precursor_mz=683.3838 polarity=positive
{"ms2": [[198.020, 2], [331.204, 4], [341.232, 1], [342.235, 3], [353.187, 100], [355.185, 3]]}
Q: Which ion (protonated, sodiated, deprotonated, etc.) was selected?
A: [2M+Na]+
Q: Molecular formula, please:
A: C16H30N2O3S
Q: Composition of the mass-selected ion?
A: C32H60N4NaO6S2+
Q: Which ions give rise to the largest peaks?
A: 353.187 C16H30N2NaO3S+
Q: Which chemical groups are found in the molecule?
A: sulfone, urea
Q: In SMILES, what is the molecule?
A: CC1(C)CCN(C(=O)NCCS(=O)(=O)C2CC2)CC(C)(C)C1
Q: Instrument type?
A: Bruker timsTOF Pro 2
Q: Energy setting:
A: 40 eV
Q: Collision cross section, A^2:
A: 260.9
